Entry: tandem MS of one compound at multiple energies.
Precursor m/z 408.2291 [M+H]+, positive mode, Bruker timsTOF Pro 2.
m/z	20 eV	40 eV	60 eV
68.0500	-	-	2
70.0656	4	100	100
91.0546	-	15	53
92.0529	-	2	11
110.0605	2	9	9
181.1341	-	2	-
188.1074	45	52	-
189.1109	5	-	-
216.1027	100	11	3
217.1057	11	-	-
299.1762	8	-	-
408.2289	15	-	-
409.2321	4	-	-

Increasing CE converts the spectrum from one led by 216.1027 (C13H14NO2+) to one led by 70.0656 (C4H8N+).
fragments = 216.1027 C13H14NO2+; 188.1074 C12H14NO+; 91.0546 C7H7+; 70.0656 C4H8N+
formula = C24H29N3O3
smiles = Cc1cccnc1OC1CCN(C(=O)C2CCCN2C(=O)Cc2ccccc2)CC1
